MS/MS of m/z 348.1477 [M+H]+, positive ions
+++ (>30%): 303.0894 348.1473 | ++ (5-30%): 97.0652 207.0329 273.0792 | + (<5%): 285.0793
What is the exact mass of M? 347.1401. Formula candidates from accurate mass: C18H22ClN3O2 (+1.1 ppm), C14H23FN3O4P (-1.7 ppm), C14H15F2N9 (-4.1 ppm), C12H27Cl2N3O4 (+7.4 ppm); 63 CHNOPSFCl formulas within 10 ppm. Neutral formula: C18H22ClN3O2. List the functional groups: amide; tertiary amine; benzene ring; pyridine; aryl chloride. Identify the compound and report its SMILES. CN(C)C1(CNC(=O)c2ccc3ccc(Cl)cc3n2)CCOCC1. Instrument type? Bruker timsTOF Pro 2. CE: 20 eV. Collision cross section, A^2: 185.5.
